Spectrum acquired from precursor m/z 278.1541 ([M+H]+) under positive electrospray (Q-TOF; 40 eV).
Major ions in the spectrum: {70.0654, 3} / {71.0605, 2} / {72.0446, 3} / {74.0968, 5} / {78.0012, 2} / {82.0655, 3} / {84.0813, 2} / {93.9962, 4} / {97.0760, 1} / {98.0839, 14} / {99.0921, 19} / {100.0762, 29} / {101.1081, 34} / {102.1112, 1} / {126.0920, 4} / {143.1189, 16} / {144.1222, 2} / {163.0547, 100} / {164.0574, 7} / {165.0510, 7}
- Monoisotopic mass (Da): 277.1460
- Precursor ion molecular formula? C11H24N3O3S+
- Dominant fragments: 163.0547 C5H11N2O2S+, 143.1189 C7H15N2O+, 101.1081 C5H13N2+, 100.0762 C5H10NO+, 99.0921 C5H11N2+
- What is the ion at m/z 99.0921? C5H11N2+
- What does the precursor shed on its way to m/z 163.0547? C6H13NO
- Candidate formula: C11H23N3O3S
- Sum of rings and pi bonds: 2
- Functional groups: amide, sulfonamide
- Annotation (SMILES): CC(=O)N1CCCN(S(=O)(=O)N(C)C(C)C)CC1
